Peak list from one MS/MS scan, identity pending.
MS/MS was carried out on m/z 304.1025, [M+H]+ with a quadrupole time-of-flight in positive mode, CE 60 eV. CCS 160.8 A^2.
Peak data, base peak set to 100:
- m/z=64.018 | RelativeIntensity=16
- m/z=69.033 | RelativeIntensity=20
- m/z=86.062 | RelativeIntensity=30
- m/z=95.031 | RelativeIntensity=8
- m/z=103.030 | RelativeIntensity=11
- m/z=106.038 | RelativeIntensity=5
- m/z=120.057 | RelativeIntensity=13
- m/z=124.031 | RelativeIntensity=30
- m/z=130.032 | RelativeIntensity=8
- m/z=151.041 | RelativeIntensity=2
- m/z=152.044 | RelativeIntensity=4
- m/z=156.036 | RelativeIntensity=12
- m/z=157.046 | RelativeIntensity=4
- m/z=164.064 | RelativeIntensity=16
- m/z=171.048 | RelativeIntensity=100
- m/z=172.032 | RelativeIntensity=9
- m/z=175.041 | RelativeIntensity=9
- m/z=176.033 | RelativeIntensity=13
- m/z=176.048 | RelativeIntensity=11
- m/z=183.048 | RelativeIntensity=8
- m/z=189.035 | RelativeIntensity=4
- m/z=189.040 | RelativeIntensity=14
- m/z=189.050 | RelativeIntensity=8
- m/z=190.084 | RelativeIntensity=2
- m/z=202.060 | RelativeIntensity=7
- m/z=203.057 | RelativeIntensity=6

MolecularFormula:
C11H12F3N5O2
Compound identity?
2-methyl-2-{3-[1-methyl-3-(trifluoromethyl)-1H-pyrazol-4-yl]-1,2,4-oxadiazol-5-yl}propanamide
Can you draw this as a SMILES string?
Cn1cc(-c2noc(C(C)(C)C(N)=O)n2)c(C(F)(F)F)n1
